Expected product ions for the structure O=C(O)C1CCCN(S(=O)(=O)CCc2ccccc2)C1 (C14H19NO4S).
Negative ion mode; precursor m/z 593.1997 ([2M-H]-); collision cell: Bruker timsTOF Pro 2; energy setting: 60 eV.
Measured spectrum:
63.963[33]|64.971[83]|128.072[503]|148.044[999]|149.043[23]|150.038[42]
